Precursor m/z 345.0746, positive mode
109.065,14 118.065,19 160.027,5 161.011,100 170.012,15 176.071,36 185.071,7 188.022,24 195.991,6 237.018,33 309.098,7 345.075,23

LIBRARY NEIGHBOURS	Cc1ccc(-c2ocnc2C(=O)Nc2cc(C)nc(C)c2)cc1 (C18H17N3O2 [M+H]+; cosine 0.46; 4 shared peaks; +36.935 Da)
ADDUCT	[M+H]+
CANDIDATE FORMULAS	C16H13ClN4O3 (-0.9 ppm), C14H14F6OS (+1.1 ppm), C11H10F2N6O5 (-2.2 ppm); 57 CHNOPSFCl formulas within 5 ppm
FORMULA	C16H13ClN4O3
RDBE	12
SMILES	n1cc(OC)c(Cl)c(=O)n1-c1cc(Oc2ccc(C)cc2)ncn1
INSTRUMENT	Orbitrap ID-X
COLLISION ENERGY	NCE 45
